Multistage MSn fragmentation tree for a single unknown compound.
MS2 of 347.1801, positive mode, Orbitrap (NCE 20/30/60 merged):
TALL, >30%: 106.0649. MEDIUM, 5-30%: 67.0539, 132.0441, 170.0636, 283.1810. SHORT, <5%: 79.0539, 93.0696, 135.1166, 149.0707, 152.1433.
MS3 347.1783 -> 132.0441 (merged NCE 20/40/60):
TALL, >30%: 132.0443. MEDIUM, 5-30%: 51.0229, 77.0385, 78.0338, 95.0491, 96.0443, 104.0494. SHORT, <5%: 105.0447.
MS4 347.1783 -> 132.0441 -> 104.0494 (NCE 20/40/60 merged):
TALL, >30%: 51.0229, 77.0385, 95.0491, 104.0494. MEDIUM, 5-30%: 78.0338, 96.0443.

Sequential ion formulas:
C19H27N2O2S+ -(C11H21NOS)-> C8H6NO+ -(CO)-> C7H6N+
adduct: [M+H]+
formula: C19H26N2O2S
smiles: C(c1ccccc1NC(=O)NC1CC2CC1C1CCCC21)[S+](C)[O-]
